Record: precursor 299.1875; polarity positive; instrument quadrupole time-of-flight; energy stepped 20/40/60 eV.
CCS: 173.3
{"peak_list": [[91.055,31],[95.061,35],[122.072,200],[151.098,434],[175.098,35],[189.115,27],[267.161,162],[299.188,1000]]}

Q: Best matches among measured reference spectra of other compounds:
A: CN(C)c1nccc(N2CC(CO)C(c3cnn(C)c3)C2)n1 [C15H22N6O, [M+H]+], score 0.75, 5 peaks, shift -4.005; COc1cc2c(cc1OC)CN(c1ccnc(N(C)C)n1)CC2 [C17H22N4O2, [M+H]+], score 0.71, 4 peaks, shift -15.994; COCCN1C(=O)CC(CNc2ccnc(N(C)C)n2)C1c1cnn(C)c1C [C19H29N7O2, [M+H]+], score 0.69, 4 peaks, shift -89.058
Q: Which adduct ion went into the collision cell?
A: [M+H]+
Q: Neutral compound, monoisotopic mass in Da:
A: 298.1794
Q: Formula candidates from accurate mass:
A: C15H27N2O2P (-2.7 ppm), C17H22N4O (+2.9 ppm), C13H27FO6 (+3.5 ppm), C12H28FN2O3P (-6.5 ppm), C12H22F4N4 (+7.3 ppm); 16 CHNOPSFCl formulas within 10 ppm
Q: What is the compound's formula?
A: C17H22N4O
Q: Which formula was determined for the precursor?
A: C17H23N4O+
Q: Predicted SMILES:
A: CN(C)c1nccc(N2CCC(CO)(c3ccccc3)C2)n1
Q: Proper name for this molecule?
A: {1-[2-(dimethylamino)pyrimidin-4-yl]-3-phenylpyrrolidin-3-yl}methanol
